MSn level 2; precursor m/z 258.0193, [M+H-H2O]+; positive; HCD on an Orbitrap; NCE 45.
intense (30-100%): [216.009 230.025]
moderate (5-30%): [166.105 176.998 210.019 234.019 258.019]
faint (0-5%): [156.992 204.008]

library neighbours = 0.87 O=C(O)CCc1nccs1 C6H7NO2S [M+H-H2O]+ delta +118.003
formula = C11H8F3NO2S
fragments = 230.025 C10H7F3NS+; 216.009 C9H5F3NS+; 210.019 C10H6F2NS+
groups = carboxylic acid, benzene ring, thiazole, trifluoromethyl
name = 3-[5-(trifluoromethyl)-1,3-benzothiazol-2-yl]propanoic acid
smiles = O=C(O)CCc1nc2cc(C(F)(F)F)ccc2s1
